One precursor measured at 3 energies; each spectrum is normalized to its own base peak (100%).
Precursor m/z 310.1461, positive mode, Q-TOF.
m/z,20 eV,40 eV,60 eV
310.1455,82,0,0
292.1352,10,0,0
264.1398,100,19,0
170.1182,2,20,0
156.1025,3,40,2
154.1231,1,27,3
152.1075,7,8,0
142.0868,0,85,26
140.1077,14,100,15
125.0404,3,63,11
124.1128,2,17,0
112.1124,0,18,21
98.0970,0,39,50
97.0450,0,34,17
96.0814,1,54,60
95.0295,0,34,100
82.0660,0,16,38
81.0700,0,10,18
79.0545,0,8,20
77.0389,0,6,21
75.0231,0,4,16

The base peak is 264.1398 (C15H19FNO2+) when the collision energy is low and 95.0295 (C6H4F+) when it is high.
adduct	[M+H]+
fragments	292.1352 C16H19FNO3+, 264.1398 C15H19FNO2+, 170.1182 C9H16NO2+, 156.1025 C8H14NO2+, 154.1231 C9H16NO+, 142.0868 C7H12NO2+, 140.1077 C8H14NO+, 125.0404 C7H6FO+
formula	C16H20FNO4
smiles	O=C(O)CC1CCCN(C(=O)COc2cccc(F)c2)CC1
